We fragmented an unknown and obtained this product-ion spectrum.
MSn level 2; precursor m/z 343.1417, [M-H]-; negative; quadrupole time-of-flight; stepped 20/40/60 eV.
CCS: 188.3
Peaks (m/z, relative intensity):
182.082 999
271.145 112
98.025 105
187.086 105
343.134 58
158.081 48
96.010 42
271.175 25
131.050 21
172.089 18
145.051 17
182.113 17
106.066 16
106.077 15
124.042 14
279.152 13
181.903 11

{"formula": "C17H20N4O4", "smiles": "Cc1cccc(-n2cc(C(=O)N(CC(=O)O)C3CCOCC3)nn2)c1"}
